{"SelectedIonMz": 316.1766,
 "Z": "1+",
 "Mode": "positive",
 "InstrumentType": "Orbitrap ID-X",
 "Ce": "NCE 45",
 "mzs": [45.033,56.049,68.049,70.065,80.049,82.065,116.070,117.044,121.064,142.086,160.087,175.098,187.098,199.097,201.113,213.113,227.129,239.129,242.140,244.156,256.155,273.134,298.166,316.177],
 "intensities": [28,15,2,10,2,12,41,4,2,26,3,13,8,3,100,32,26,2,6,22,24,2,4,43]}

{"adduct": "[M+H]+", "neutral_mass": "315.1695", "formula": "C16H21N5O2", "fragments": "213.113 C12H13N4+; 201.113 C11H13N4+; 116.070 C5H10NO2+", "groups": "amide, methoxy, piperazine, pyrimidine", "smiles": "COCC(=O)N1CCN(c2cc(-n3cccc3)nc(C)n2)CC1"}
